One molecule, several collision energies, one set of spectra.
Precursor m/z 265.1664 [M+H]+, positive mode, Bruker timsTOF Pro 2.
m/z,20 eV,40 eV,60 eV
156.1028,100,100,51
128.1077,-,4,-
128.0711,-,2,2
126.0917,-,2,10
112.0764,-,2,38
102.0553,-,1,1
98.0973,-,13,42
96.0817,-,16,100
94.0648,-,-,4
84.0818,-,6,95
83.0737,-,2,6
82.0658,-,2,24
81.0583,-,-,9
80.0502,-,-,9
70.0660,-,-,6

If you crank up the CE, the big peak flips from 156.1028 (C8H14NO2+) to 96.0817 (C6H10N+).
{"formula": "C13H20N4O2", "smiles": "COCC(=O)N1CCCC1Cn1cc(C2CC2)nn1"}
